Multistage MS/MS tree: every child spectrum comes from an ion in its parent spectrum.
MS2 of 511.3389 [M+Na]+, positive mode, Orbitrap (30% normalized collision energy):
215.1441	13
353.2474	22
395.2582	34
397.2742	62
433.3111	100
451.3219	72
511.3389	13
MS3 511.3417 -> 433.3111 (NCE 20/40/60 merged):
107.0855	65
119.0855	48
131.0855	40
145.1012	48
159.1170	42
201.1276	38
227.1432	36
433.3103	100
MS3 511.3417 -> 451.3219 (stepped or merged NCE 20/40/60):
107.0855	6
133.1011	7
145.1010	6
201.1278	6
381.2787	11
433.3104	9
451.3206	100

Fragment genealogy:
C30H48NaO5+ -(H7NaO3)-> C30H41O2+
C30H48NaO5+ -(H5NaO2)-> C30H43O3+
Question: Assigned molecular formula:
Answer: C30H48O5
Question: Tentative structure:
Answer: CC1CC(C(O)C(C)(C)O)OC2CC3(C)C(=C12)CC(O)C1C2(C)CCC(=O)C(C)(C)C2CCC13C
Question: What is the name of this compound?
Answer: alisol F
